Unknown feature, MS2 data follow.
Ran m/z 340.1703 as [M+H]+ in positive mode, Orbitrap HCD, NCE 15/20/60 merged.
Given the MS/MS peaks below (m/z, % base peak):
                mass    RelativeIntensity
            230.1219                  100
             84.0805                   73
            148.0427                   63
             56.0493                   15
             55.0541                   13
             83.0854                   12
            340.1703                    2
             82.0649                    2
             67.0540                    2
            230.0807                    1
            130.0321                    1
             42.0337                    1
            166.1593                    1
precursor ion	C16H26N3O3S+
fragments	230.1219 C11H20NO2S+, 148.0427 C5H10NO2S+, 84.0805 C5H10N+
diagnostic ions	84.0805 = tetrahydropyridinium (piperidine type)
formula	C16H25N3O3S
rdbe	6
smiles	Cc1ccc(OC2CCCN(S(=O)(=O)C3CCCCC3)C2)nn1
